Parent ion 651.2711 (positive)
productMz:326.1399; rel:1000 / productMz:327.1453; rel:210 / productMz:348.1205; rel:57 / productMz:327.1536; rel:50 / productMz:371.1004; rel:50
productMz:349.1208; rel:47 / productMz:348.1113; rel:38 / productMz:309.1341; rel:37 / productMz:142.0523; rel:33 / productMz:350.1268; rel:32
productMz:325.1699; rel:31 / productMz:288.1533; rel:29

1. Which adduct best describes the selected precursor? [2M+H]+
2. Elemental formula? C19H19NO4
3. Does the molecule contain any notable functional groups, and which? carboxylic acid; amide; benzene ring; furan
4. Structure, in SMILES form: O=C(O)c1ccc(CNC(=O)C2CC23CCCc2ccccc23)o1
5. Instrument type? Bruker timsTOF Pro 2
6. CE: 20 eV
